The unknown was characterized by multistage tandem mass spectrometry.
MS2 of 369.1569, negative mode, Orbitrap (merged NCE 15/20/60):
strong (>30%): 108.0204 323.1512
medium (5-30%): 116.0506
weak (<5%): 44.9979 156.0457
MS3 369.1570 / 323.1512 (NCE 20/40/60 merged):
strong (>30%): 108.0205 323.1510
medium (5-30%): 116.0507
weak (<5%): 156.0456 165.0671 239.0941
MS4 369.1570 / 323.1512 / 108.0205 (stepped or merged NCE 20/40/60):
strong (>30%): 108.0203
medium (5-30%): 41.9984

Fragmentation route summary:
C19H21N4O4-, minus CH2O2 gives C18H19N4O2-, minus C14H17NO gives C4H2N3O-
1. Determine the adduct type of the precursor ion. [M+HCOO]-
2. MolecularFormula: C18H20N4O2
3. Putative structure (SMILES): O=C(Cn1ccc2ccccc21)Nc1cnn(C2CCOCC2)c1
